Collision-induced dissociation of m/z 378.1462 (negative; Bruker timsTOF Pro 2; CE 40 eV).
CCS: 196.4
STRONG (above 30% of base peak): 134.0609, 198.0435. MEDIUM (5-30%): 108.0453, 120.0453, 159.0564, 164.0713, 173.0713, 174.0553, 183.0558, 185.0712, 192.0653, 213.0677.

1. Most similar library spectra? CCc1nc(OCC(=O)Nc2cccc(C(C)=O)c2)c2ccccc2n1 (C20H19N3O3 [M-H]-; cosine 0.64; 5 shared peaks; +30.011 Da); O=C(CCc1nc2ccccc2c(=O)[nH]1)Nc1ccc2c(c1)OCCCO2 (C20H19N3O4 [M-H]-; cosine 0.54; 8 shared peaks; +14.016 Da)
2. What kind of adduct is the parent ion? [M-H]-
3. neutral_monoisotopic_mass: 379.1532
4. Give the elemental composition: C21H21N3O4
5. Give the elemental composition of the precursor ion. C21H20N3O4-
6. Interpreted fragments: 213.0677 C12H9N2O2-, 198.0435 C11H6N2O2-, 185.0712 C11H9N2O-, 183.0558 C11H7N2O-, 173.0713 C10H9N2O-, 134.0609 C8H8NO-, 120.0453 C7H6NO-, 108.0453 C6H6NO-
7. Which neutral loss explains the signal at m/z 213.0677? C9H11NO2
8. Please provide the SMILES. N(C(=O)CCc1nc2ccccc2c(=O)n1C)c1ccc2c(c1)OCCCO2
9. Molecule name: N-(3,4-dihydro-2H-1,5-benzodioxepin-7-yl)-3-(3-methyl-4-oxo-3,4-dihydroquinazolin-2-yl)propanamide
